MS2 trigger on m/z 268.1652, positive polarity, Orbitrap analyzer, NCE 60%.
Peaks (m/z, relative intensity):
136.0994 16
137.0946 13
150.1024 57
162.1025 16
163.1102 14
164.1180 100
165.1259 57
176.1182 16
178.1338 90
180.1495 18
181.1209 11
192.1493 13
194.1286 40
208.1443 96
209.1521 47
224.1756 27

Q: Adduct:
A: [M+H]+
Q: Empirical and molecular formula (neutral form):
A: C13H21N3O3
Q: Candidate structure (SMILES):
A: CCN(CCO)c1cc(C(C)(C)C)nc(C(=O)O)n1
